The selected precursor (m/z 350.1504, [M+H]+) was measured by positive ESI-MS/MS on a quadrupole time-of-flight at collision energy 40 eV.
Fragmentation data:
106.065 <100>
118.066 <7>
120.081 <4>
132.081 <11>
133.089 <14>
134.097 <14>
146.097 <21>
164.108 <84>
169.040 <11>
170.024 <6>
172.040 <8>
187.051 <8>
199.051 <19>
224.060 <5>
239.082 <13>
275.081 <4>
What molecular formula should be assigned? C20H19N3O3. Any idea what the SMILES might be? CC(O)CN(Cc1nc2c(oc3ccccc32)c(=O)[nH]1)c1ccccc1.
